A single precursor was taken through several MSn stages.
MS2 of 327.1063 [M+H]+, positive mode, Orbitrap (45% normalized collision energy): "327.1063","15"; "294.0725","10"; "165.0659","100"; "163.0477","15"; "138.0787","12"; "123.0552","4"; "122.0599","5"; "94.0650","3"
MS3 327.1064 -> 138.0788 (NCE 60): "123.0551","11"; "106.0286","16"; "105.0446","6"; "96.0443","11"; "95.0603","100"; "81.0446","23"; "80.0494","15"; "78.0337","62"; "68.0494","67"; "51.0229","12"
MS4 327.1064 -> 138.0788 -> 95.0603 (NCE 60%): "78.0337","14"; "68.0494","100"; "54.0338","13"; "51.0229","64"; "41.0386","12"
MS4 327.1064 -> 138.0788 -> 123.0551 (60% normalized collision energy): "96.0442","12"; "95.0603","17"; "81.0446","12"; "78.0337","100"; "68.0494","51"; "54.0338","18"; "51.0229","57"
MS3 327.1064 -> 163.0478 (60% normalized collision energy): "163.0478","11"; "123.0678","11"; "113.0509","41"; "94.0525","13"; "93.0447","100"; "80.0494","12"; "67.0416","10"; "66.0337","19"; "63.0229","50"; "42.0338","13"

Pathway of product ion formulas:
C14H14F3N4O2+ -(C7H4F3N2O)-> C7H10N2O+ -(C2H3O)-> C5H7N2+
C14H14F3N4O2+ -(C7H4F3N2O)-> C7H10N2O+ -(CH3)-> C6H7N2O+
C14H14F3N4O2+ -(C8H8N2O2)-> C6H6F3N2+
Top-ranked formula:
C14H13F3N4O2
Structure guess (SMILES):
COc1cc(CNC(=O)c2cc(C(F)(F)F)nc(C)n2)ccn1
Exam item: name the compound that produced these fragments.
N-[(2-Methoxypyridin-4-yl)methyl]-2-methyl-6-(trifluoromethyl)pyrimidine-4-carboxamide
